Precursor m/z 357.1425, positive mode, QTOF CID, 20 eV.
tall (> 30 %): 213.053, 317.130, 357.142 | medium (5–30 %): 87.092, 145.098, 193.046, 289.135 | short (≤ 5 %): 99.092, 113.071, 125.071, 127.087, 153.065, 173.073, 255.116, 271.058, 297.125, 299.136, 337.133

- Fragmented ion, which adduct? [M+H]+
- State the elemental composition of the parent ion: C17H20F3N2O3+
- Ion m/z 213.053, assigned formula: C11H8F3O+
- Which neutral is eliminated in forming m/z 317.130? F2H2
- Formula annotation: C17H19F3N2O3
- Degrees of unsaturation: 8
- Propose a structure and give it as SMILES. N1(C(=O)C2CC2c2ccccc2C(F)(F)F)CCN(C(=O)CO)CC1
